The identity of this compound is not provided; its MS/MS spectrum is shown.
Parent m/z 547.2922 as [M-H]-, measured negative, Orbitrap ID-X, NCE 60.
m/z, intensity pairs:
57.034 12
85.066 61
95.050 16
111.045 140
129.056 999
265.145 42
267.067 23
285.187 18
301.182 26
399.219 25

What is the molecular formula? C30H44O9. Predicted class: Lipids and lipid-like molecules / Prenol lipids. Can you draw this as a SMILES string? CC(CC(=O)CC(C)(O)C1CC(=O)C2(C)C3=C(C(=O)C(O)C12C)C1(C)CCC(O)C(C)(C)C1CC3O)C(=O)O. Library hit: 20-Hydroxylganoderic acid G.
